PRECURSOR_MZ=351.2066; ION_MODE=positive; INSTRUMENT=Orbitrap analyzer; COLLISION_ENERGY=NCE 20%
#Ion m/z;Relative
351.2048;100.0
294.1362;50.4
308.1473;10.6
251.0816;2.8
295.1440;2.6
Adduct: [M+H]+
Neutral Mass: 350.1994
Formula: C22H26N2O2
Class: Anthracenes / Anthraquinones
Smiles: CCCCNc1ccc(NCCCC)c2c1C(=O)c1ccccc1C2=O
Name: Solvent blue 35
